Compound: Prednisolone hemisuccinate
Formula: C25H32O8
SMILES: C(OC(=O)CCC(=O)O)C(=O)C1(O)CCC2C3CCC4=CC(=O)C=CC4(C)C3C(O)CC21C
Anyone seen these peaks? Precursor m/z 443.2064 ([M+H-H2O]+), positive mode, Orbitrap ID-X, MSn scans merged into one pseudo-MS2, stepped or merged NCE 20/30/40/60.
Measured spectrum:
Mass|I|label
147.0802|100|C10H11O+
171.0803|39|C12H11O+
101.0230|29|C4H5O3+
173.0959|28|C12H13O+
307.1691|28|C21H23O2+
128.0618|27|C10H8+
152.0618|25|C12H8+
91.0540|22|C7H7+
121.0645|21|C8H9O+
178.0776|18|C14H10+
119.0853|16|C9H11+
132.0568|16|C9H8O+
176.0620|15|
289.1587|14|C21H21O+
73.0281|14|C3H5O2+
265.1582|12|C19H21O+
223.1115|12|C16H15O+
131.0489|12|C9H7O+
55.0176|11|C3H3O+
237.1266|10|C17H17O+
